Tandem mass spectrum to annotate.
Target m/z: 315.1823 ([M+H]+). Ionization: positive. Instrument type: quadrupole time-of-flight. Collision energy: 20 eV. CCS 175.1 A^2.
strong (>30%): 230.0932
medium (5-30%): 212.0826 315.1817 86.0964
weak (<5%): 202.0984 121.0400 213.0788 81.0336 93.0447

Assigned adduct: [M+H]+. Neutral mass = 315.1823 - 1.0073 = 314.1750 Da.
28 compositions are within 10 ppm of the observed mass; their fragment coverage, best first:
C10H22N10S +0.2 ppm, 100%
C14H23FN4O3 -1.3 ppm, 100%
C17H22N4O2 +2.4 ppm, 100%
C15H27N2O3P -2.9 ppm, 100%
C12H23ClN8 +5.1 ppm, 100%
NOTE: C17H22N4O2 and C10H22N10S tie on coverage -> reporting C17H22N4O2 (+2.4 ppm, RDBE 9)
Fragment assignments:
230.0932 C12H12N3O2+, loss of piperidine (C5H11N)
212.0826 C12H10N3O+, loss of C5H13NO
202.0984 C11H12N3O+, loss of C6H11NO
86.0964 C5H12N+, loss of C12H11N3O2
With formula C17H22N4O2, the structure that explains the spectrum is Cc1cnc(C(=O)NCC(c2ccco2)N2CCCCC2)cn1.
